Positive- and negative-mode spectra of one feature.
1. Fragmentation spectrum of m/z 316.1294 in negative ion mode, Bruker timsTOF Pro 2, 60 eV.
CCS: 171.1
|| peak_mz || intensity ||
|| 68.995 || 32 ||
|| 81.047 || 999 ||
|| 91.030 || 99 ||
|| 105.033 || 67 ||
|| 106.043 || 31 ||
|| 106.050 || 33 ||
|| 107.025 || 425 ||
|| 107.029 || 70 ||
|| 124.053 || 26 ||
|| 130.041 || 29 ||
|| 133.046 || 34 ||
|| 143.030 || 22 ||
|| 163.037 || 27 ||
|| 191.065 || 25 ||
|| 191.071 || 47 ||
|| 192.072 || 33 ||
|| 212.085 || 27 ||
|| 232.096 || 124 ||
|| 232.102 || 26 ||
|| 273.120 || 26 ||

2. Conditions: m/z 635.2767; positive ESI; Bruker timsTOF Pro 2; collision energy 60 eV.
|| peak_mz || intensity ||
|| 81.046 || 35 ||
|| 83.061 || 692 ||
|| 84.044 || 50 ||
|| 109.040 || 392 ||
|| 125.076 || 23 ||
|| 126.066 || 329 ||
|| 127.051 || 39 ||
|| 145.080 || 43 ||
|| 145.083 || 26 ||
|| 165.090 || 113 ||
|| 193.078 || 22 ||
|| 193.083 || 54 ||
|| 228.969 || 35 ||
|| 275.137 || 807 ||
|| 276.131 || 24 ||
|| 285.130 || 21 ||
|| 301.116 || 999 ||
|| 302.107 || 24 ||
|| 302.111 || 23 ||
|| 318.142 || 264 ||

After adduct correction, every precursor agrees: 317.1367 from 316.1294 as [M-H]-, 317.1347 from 635.2767 as [2M+H]+.
formula	C14H18F3N3O2
fragments	from the [2M+H]+ precursor, 301.116 C14H16F3N2O2+, 275.137 C13H18F3N2O+, 126.066 C5H8N3O+, 109.040 C5H5N2O+, 83.061 C4H7N2+
smiles	NC(=O)c1cc(NC(=O)CC2CCC(C(F)(F)F)CC2)c[nH]1
